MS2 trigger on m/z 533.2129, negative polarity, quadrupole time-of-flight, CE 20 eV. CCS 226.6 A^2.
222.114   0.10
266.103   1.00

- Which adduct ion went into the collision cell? [2M-H]-
- neutral_monoisotopic_mass: 267.1107
- Composition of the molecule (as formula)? C13H17NO5
- Assigned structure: CC1(C(=O)NCc2ccc(C(=O)O)o2)CCCOC1
